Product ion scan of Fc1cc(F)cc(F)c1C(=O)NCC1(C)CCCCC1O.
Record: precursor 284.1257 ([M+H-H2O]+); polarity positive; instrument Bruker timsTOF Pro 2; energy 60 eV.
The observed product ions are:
(65.038,2)
(67.054,8)
(79.054,4)
(81.014,13)
(81.069,5)
(109.101,2)
(131.011,53)
(159.006,100)
